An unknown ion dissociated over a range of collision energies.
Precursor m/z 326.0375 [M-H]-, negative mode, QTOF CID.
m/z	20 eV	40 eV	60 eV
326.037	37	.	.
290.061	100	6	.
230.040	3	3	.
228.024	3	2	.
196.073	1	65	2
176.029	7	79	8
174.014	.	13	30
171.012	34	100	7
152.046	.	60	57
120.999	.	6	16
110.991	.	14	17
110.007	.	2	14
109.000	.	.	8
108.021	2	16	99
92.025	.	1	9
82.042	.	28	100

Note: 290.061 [C13H12N3O3S-] is the top peak at low CE, replaced by 82.042 [C3H4N3-] once the energy is high.
{"fragments": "290.061 C13H12N3O3S-, 196.073 C8H10N3O3-, 176.029 C8H6N3S-, 174.014 C8H4N3S-, 152.046 C6H6N3O2-, 108.021 C4H2N3O-, 82.042 C3H4N3-", "formula": "C13H14ClN3O3S", "smiles": "N(C(=O)C1COCCO1)c1ccnn1Cc1ccc(Cl)s1", "name": "N-{1-[(5-chlorothiophen-2-yl)methyl]-1H-pyrazol-5-yl}-1,4-dioxane-2-carboxamide"}
